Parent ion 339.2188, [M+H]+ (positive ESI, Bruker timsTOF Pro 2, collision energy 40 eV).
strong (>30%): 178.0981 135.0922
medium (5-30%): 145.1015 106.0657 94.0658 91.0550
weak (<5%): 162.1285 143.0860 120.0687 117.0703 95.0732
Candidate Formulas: C17H35FOS2 (+0.6 ppm), C20H26N4O (+2.5 ppm), C19H31ClN2O (-2.9 ppm), C17H30N4OS (-7.4 ppm); 24 CHNOPSFCl formulas within 10 ppm
Formula: C20H26N4O
Fragments: 178.0981 C9H12N3O+, 145.1015 C11H13+, 135.0922 C8H11N2+, 106.0657 C7H8N+, 94.0658 C6H8N+
Smiles: N(C)(C)c1cccc(CNC(=O)N2CCC(Cc3ccccc3)C2)n1
Name: 3-benzyl-N-{[6-(dimethylamino)pyridin-2-yl]methyl}pyrrolidine-1-carboxamide
